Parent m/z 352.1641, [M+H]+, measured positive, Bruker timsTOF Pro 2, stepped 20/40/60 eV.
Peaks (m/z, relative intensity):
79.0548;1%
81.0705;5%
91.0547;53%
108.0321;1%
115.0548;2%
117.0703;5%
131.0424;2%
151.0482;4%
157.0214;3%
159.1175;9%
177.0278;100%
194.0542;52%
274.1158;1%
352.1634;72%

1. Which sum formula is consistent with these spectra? C18H20F3N3O
2. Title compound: N-[(1-phenylcyclopentyl)methyl]-1-(2,2,2-trifluoroethyl)-1H-pyrazole-4-carboxamide
3. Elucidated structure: O=C(NCC1(c2ccccc2)CCCC1)c1cnn(CC(F)(F)F)c1
